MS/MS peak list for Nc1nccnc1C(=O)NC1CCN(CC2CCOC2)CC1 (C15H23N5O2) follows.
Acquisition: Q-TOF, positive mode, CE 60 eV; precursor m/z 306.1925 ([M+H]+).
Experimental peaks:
70.0675:18 82.0665:4[C5H8N+] 83.0502:7[C5H7O+] 83.0745:6[C5H9N+] 94.0410:33[C4H4N3+] 96.0819:12[C6H10N+] 98.0977:100[C6H12N+] 121.0515:10[C5H5N4+] 122.0354:8[C5H4N3O+] 139.0888:2 191.0923:3[C9H11N4O+]
CCS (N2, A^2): 172.8
